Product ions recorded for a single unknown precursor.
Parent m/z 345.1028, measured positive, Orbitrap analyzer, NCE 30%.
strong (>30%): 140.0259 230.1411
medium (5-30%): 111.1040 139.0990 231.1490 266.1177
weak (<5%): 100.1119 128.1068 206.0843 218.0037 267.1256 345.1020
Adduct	[M+H]+
Formula	C15H21ClN2O3S
Smiles	O=S(C)(=O)N(CC(=O)N1CCC(C)CC1)c1ccccc1Cl
Name	N-(2-chlorophenyl)-N-[2-(4-methyl-1-piperidinyl)-2-oxoethyl]methanesulfonamide
